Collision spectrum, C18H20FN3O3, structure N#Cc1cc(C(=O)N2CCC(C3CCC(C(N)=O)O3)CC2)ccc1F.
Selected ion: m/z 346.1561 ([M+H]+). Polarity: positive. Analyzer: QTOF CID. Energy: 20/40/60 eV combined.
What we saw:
    Peak m/z       I(rel)          ion
      91.055           88
      93.070           46
     100.019           44
     119.086          118
     120.025          179      C7H3FN+
     147.081           29
     148.022         1000     C8H3FNO+
     164.108           57    C10H14NO+
     181.134           49
     283.125           67  C17H16FN2O+
     301.136          536 C17H18FN2O2+
     346.157          688 C18H21FN3O3+
Collision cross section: 178.9
